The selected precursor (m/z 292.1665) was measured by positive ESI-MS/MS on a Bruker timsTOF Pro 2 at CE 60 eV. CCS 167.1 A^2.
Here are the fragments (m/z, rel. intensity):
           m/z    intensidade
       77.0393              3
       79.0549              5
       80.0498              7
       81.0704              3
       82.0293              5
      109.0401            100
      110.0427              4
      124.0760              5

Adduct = [M+H]+
Formula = C15H21N3O3
Smiles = Cc1nn(C(C)C)cc1C(=O)N1C2CCC1C(C(=O)O)C2
